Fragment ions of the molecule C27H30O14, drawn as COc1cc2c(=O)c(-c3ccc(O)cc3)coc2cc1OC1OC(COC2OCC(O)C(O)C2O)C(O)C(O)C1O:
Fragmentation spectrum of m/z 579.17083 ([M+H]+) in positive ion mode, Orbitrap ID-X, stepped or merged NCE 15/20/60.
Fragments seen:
m/z: 225.05496; 229.08618; 270.05261; 285.07590
intensity: 3; 4; 15; 100
label: C14H9O3+; -; C15H10O5+; C16H13O5+
